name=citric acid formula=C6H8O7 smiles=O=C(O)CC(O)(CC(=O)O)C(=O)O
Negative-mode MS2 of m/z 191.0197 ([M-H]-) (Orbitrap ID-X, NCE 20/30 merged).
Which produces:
S, 30-100%: 87.008, 111.008
M, 5-30%: 85.029, 129.019, 191.020
